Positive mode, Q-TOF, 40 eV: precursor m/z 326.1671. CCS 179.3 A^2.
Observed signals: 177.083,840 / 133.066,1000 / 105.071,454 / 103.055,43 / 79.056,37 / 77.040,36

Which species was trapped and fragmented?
[M+H]+
Neutral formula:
C19H20FN3O
Which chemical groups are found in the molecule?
amide, benzene ring, imidazole, aryl fluoride
2D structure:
Cc1ccc(C(=O)NCCc2nc3c(F)cccc3n2C)c(C)c1
Exam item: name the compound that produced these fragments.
N-[2-(4-fluoro-1-methyl-1H-1,3-benzodiazol-2-yl)ethyl]-2,4-dimethylbenzamide
